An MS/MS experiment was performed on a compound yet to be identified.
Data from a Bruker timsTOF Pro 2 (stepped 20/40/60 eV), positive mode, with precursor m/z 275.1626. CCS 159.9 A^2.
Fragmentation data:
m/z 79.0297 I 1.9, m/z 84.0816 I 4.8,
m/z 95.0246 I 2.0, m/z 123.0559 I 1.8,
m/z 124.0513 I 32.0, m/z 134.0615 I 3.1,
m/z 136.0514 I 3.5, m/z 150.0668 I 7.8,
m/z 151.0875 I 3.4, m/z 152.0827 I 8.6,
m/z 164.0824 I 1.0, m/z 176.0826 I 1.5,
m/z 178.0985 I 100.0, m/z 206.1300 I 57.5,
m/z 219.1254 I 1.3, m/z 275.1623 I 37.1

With [M+H]+ as the ion type, we get M = 275.1626 - 1.0073 = 274.1553.
Mass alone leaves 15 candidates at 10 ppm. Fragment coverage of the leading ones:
C10H19FN6O2 -0.1 ppm, 100%
C11H23N4O2P -2.0 ppm, 94%
C15H21F3O +3.2 ppm, 92%
C13H18N6O +4.1 ppm, 100%
C17H22O3 -5.7 ppm, 92%
Candidate C13H18N6O preferred (+4.1 ppm, RDBE 8); candidates such as C10H19FN6O2 achieve the same coverage only with more heteroatom kinds.
Key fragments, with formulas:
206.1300 C11H16N3O+, loss of C2H3N3
178.0985 C9H12N3O+, loss of C4H7N3
152.0827 C7H10N3O+, loss of C6H9N3
150.0668 C7H8N3O+, loss of C6H11N3
124.0513 C5H6N3O+, loss of C8H13N3
Putative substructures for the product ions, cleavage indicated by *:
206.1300 *C1CCN(c2cc(OCC)ncn2)CC1
The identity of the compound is CCOc1cc(N2CCC(n3ccnn3)CC2)ncn1, formula C13H18N6O.
